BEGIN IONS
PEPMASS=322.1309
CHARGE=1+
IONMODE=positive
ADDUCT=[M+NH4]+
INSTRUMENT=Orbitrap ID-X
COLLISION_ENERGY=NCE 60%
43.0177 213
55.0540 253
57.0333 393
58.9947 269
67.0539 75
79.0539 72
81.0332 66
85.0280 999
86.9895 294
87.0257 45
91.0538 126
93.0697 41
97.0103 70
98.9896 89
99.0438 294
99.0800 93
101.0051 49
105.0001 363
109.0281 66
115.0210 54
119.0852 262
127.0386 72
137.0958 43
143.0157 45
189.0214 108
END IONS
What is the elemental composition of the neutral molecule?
C13H20O6S
Report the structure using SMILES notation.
CC1CCC(=O)CC(SCC(O)C(=O)O)CCC(=O)O1
